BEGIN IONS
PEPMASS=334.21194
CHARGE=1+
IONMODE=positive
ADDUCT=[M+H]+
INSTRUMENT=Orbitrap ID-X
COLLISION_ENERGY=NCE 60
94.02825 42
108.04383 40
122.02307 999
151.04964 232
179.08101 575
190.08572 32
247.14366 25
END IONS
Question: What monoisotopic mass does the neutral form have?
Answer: 333.2052
Question: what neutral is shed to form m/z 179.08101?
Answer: C9H17NO
Question: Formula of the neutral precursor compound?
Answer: C18H27N3O3
Question: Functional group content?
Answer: amide, tertiary amine, pyridine, morpholine
Question: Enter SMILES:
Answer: O=C(NCCCN1CCOCC1)c1ccnc(OC2CCCC2)c1
